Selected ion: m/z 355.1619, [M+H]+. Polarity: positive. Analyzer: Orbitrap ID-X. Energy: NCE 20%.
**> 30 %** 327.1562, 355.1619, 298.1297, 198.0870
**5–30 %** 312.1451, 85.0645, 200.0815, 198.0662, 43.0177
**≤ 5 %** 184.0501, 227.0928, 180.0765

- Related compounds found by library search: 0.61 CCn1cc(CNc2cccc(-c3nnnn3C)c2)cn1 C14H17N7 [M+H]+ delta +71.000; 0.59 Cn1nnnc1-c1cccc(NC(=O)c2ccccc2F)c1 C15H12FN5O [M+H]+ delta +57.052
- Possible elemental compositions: C16H18N8O2 (-1.8 ppm), C9H23F4N6O2P (-2.8 ppm), C10H23ClF4N6O (-3.3 ppm), C24H19FN2 (+3.9 ppm); 33 CHNOPSFCl formulas within 5 ppm
- MolecularFormula: C16H18N8O2
- Double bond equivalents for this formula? 12
- Resolved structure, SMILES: Cn1nnnc1-c1cccc(NC(=O)c2cn(CC3(C)COC3)nn2)c1
